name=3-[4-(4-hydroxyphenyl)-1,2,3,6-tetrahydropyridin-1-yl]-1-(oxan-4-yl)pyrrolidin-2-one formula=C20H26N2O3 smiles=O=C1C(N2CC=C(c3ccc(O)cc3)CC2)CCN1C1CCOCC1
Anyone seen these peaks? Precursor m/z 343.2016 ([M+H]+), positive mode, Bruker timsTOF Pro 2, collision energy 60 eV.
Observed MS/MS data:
**intense [over 30%]** 84.083 [C5H10N+], 85.077 [C4H9N2+], 97.077 [C5H9N2+], 113.072 [C5H9N2O+], 124.077 [C7H10NO+], 169.109 [C9H15NO2+]
**moderate [5 to 30%]** 83.051 [C5H7O+], 84.046 [C4H6NO+], 85.067, 103.054 [C8H7+], 114.092 [C6H12NO+], 128.108 [C7H14NO+], 139.086 [C7H11N2O+], 168.100 [C9H14NO2+], 197.129 [C10H17N2O2+]
Ion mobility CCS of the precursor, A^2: 191.7
